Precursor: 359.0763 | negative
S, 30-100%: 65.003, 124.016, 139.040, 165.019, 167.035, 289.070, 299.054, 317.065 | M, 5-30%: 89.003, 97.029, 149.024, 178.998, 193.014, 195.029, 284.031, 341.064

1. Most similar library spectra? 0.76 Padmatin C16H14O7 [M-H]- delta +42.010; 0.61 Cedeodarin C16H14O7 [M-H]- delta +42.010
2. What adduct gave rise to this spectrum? [M-H]-
3. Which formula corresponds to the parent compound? C18H16O8
4. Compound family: O-methylated flavonoids
5. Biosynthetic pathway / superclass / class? Shikimates and Phenylpropanoids; Flavonoids
6. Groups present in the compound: ester, ketone, phenol, methoxy, benzene ring
7. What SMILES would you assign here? COc1cc(O)c2c(c1)OC(c1ccc(O)c(O)c1)C(OC(C)=O)C2=O
8. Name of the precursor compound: 3-O-acetylpadmatin
9. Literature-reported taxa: Dittrichia graveolens, Dittrichia viscosa
10. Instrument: Orbitrap ID-X, MSn scans merged into one pseudo-MS2
11. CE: stepped or merged NCE 15/20/40/60
